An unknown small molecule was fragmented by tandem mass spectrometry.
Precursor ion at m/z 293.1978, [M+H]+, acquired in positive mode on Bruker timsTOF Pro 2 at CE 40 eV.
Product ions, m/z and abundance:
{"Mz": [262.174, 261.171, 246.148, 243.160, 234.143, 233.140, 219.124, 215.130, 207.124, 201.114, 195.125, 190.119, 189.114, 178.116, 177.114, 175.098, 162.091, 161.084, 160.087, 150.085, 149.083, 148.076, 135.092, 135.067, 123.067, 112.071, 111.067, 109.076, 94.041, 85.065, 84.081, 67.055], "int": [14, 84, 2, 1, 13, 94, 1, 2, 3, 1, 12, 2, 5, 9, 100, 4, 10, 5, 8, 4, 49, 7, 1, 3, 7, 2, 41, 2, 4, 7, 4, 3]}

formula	C15H24N4O2
smiles	COC1(CNc2nccc(NC3CCCOC3)n2)CCC1
